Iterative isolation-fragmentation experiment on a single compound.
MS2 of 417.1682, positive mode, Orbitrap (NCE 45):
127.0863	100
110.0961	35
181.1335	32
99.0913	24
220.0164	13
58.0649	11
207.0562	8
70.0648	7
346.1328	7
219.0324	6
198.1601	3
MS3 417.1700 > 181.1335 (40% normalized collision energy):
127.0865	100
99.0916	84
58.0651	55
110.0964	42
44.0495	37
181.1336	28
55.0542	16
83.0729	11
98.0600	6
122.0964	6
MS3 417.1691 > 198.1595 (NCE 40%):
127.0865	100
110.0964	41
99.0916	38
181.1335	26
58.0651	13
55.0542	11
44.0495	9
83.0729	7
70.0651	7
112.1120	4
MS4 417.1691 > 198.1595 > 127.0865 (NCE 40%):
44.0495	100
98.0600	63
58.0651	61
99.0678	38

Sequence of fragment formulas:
C21H26ClN4O3+ -(C11H9ClN2O2)-> C10H17N2O+
C21H26ClN4O3+ -(C11H6ClNO2)-> C10H20N3O+ -(C4H9N)-> C6H11N2O+
The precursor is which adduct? [M+H]+. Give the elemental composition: C21H25ClN4O3. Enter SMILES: c1(-c2ccc(Cl)cc2)nc(CC(=O)NC2CCN(C3CCN(C)C3=O)CC2)co1.
